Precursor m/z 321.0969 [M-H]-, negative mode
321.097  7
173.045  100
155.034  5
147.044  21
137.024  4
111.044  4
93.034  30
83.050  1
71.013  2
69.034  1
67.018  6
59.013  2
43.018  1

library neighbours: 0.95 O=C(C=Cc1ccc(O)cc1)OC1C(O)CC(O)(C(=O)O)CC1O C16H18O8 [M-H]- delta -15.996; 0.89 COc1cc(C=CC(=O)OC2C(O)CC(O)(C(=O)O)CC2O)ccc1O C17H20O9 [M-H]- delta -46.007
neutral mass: 322.1053
formula: C16H18O7
class: Organic oxygen compounds / Organooxygen compounds
np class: Shikimates and Phenylpropanoids > Phenylpropanoids (C6-C3)
smiles: C(=CC(=O)OC1C(O)CC(O)(C(=O)O)CC1O)c1ccccc1
name: 4-O-Cinnamoylquinic acid
reported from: Viscum coloratum, Viscum articulatum
instrument: Orbitrap ID-X
collision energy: merged NCE 20/30/60
